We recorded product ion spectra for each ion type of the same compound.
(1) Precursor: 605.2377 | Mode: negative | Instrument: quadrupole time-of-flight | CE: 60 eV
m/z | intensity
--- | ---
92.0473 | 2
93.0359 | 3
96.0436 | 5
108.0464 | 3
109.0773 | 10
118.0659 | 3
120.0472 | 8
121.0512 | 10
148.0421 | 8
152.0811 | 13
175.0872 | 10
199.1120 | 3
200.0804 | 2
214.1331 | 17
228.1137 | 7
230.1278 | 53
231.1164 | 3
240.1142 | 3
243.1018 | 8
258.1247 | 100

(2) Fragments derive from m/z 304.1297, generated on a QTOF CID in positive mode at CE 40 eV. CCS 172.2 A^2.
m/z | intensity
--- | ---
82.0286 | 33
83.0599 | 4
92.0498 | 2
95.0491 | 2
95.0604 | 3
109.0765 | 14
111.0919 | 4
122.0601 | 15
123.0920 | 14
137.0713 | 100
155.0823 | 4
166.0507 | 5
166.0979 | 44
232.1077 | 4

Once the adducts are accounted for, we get 303.1225 from 605.2377 as [2M-H]-, 303.1224 from 304.1297 as [M+H]+.
{"formula": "C15H17N3O4", "fragments": "from the [M+H]+ precursor, 166.0979 C8H12N3O+, 137.0713 C7H9N2O+, 122.0601 C7H8NO+, 109.0765 C6H9N2+, 82.0286 C4H4NO+", "smiles": "CCc1nn(C)cc1C(=O)N1CCc2occc2C1C(=O)O"}
